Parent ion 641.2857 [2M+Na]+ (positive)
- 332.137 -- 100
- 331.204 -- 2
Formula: C18H19N3O2. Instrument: Bruker timsTOF Pro 2. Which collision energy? 40 eV. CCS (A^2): 250.3.
